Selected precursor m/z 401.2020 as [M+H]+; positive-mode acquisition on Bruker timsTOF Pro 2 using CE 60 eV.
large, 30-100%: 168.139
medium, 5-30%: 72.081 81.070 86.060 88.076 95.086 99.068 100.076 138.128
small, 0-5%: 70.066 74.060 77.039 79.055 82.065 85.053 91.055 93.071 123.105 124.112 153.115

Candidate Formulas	C21H28N4O2S (+3.6 ppm), C16H26F2N8S (-5.5 ppm), C20H27F3N2O3 (-6.6 ppm); 93 CHNOPSFCl formulas within 10 ppm
Formula	C21H28N4O2S
Fragments	168.139 C10H18NO+; 86.060 C4H8NO+; 72.081 C4H10N+
Smiles	Cc1ccc(CNC(=O)c2nnc(CN3CCOCC4(CCCC4)C3)s2)cc1
